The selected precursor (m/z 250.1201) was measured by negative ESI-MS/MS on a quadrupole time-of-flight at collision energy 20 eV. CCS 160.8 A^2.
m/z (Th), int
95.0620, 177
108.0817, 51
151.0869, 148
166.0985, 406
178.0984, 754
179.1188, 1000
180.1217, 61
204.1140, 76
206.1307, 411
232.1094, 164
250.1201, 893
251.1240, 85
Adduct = [M-H]-
Neutral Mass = 251.1270
Formula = C12H17N3O3
Neutral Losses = H2O (water) to 232.1094, CO2 (carbon dioxide) to 206.1307, CH2O2 (formic acid (or H2O + CO)) to 204.1140
Smiles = CCn1cc(C(=O)N(C2CC2)C(C)C(=O)O)cn1
